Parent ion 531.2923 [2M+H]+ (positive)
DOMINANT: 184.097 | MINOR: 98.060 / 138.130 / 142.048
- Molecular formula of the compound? C13H19N3O3
- Assign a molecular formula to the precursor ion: C26H39N6O6+
- Which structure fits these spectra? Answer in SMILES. Cc1nccn1CCCC(=O)N1CCC(C(=O)O)C1
- MS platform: Bruker timsTOF Pro 2
- CE: 60 eV
- Collision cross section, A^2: 218.2
